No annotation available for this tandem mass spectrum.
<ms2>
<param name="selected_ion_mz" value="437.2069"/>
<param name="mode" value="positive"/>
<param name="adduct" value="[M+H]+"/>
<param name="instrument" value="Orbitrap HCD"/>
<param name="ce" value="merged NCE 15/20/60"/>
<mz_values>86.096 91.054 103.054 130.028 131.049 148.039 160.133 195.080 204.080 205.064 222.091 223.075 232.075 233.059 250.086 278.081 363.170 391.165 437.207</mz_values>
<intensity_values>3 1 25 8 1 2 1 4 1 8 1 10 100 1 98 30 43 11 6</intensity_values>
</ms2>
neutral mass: 436.1998
precursor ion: C25H29N2O5+
fragments: 363.170 C22H23N2O3+, 250.086 C16H12NO2+, 232.075 C16H10NO+
diagnostic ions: 86.096 = leucine/isoleucine immonium
formula: C25H28N2O5
rdbe: 13
groups: ester; amide; imide; benzene ring
smiles: CCOC(=O)C(CC(C)C)NC(=O)C(Cc1ccccc1)N1C(=O)c2ccccc2C1=O
